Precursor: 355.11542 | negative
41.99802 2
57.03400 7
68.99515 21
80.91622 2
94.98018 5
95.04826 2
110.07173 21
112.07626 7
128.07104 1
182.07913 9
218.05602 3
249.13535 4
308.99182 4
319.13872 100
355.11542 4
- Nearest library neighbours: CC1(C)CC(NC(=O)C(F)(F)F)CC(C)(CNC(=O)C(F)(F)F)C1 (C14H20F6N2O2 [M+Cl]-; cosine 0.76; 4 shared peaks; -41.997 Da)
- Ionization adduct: [M+Cl]-
- Monoisotopic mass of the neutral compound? 320.1460
- Formula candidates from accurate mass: C13H19F3N4O2 (0.0 ppm), C18H22ClFN2 (+1.4 ppm), C16H21FN4S (-3.4 ppm), C10H20F4N4O3 (-3.5 ppm), C10H20N6O6 (+5.0 ppm); 18 CHNOPSFCl formulas within 5 ppm
- Which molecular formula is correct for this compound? C13H19F3N4O2
- Predicted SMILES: Cc1cc(NC(=O)N2CCCC(O)(C(F)(F)F)CC2)n(C)n1
- Instrument: Orbitrap ID-X
- Energy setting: merged NCE 15/20/60
